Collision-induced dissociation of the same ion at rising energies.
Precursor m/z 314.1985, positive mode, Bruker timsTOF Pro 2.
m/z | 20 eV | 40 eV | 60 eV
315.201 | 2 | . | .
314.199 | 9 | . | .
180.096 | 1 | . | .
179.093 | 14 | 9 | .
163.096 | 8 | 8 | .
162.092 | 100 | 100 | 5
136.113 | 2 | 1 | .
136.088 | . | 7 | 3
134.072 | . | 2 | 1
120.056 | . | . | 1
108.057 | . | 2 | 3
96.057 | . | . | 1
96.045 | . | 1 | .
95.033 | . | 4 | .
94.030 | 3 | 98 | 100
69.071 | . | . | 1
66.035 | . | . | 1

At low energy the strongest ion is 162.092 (C10H12NO+), but at high energy 94.030 (C5H4NO+) outgrows it.
ADDUCT: [M+H]+
FRAGMENTS: 179.093 C8H11N4O+; 162.092 C10H12NO+; 94.030 C5H4NO+
FORMULA: C17H23N5O
SMILES: O=C(c1cccn1C1CCCC1)N1CCCCC1c1nc[nH]n1
